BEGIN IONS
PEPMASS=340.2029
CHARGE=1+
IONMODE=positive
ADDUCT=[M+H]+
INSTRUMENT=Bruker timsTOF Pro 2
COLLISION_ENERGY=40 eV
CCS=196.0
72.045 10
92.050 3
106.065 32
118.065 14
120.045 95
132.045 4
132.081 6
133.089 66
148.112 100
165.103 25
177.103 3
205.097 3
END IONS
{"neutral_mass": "339.1947", "fragments": "165.103 C9H13N2O+, 148.112 C10H14N+, 133.089 C9H11N+, 132.081 C9H10N+, 120.045 C7H6NO+, 118.065 C8H8N+, 106.065 C7H8N+, 72.045 C3H6NO+", "formula": "C20H25N3O2", "groups": "amide, aniline nitrogen, benzene ring", "smiles": "CC(C)c1ccccc1NCC(=O)Nc1ccc(C(=O)N(C)C)cc1"}
